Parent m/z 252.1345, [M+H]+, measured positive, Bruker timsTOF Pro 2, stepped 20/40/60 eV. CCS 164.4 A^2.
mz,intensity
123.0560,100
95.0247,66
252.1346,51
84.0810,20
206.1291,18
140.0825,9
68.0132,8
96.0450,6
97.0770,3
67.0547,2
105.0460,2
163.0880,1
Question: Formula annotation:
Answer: C12H17N3O3
Question: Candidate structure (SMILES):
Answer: CCn1cc(C(=O)NC2(C(=O)O)CCCC2)cn1
